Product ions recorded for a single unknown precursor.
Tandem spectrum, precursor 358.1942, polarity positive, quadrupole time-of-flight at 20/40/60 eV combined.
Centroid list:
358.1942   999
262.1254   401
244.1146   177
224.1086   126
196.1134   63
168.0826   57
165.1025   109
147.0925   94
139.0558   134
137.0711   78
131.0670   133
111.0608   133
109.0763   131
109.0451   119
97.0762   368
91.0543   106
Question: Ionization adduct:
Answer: [M+H]+
Question: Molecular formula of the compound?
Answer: C17H25F2N3O3
Question: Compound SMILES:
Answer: c1(C)nn(C)cc1C1OCCC1NC(=O)C(F)(F)C1(O)CCCCC1
